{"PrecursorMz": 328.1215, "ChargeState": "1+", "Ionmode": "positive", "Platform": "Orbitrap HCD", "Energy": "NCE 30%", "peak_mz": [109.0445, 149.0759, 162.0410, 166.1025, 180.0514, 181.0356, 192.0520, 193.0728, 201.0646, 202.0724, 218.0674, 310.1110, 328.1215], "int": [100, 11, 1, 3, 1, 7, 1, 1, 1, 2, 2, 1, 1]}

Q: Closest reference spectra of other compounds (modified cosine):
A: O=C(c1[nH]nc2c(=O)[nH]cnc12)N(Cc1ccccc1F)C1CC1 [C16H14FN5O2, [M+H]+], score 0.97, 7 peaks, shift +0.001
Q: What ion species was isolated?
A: [M+H]+
Q: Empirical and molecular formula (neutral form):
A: C16H14FN5O2
Q: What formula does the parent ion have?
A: C16H15FN5O2+
Q: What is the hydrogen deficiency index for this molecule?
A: 12
Q: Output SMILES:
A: O=C(c1[nH]nc2nc[nH]c(=O)c12)N(Cc1ccccc1F)C1CC1
